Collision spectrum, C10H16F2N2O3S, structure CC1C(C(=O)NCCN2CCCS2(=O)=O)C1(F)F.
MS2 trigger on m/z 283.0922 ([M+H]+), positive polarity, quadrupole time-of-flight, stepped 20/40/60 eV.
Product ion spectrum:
mz:162.073 ab:100 "C7H10F2NO+"
mz:165.070 ab:61 "C5H13N2O2S+"
mz:148.044 ab:35 "C5H10NO2S+"
mz:119.031 ab:29 "C5H5F2O+"
mz:112.077 ab:24 "C6H10NO+"
mz:71.030 ab:19 "C4H4F+"
mz:283.092 ab:17 "C10H17F2N2O3S+"
mz:99.025 ab:14
mz:142.067 ab:6
mz:91.036 ab:5 "C4H5F2+"
mz:167.066 ab:4
mz:69.034 ab:4 "C4H5O+"
Collision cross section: 156.4
